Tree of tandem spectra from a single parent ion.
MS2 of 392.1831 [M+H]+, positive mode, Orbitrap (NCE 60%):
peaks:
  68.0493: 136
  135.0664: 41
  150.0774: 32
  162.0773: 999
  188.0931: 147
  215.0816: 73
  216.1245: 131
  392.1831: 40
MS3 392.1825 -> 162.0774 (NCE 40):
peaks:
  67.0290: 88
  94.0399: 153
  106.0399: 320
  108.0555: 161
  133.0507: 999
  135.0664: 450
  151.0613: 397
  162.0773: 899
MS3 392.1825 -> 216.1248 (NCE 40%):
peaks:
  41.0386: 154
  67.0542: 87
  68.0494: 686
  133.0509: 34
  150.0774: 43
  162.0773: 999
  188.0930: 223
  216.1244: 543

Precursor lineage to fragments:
C20H22N7O2+ -(C13H14N2O2)-> C7H8N5+
C20H22N7O2+ -(C9H8N2O2)-> C11H14N5+
1. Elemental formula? C20H21N7O2
2. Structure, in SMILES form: Cn1cnc2ncnc(N3CCC(N4CC(=O)N(c5ccccc5)C4=O)CC3)c21
